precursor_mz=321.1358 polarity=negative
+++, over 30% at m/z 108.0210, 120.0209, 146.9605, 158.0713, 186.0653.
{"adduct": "[M-H]-", "neutral_mass": "322.1430", "candidate_formulas": "C18H18N4O2 (+0.3 ppm), C11H23F4N2O2P (-0.8 ppm), C15H19FN4O3 (-3.2 ppm), C16H23N2O3P (-4.8 ppm); 20 CHNOPSFCl formulas within 5 ppm", "formula": "C18H18N4O2", "smiles": "COc1ccc(C(=O)NCc2cncc(-c3cnn(C)c3)c2)cc1", "instrument": "Orbitrap ID-X", "collision_energy": "NCE 45%"}
